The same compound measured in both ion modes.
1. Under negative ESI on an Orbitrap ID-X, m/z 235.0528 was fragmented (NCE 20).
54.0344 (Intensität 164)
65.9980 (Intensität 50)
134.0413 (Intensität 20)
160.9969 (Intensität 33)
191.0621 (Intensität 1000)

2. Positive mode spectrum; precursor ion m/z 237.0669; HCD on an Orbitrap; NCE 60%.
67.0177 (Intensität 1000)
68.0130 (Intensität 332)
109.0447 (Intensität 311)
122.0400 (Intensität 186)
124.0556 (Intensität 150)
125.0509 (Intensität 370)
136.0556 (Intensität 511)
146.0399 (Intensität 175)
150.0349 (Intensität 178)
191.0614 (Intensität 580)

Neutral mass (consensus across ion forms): 236.0601 from 235.0528 as [M-H]-; 236.0596 from 237.0669 as [M+H]+
Q: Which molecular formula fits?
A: C11H9FN2O3
Q: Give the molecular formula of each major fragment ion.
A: from the [M-H]- precursor, 191.0621 C10H8FN2O-; 65.9980 C3NO-
Q: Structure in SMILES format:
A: O=C(O)Cc1cc(=O)n(-c2ccc(F)cc2)[nH]1
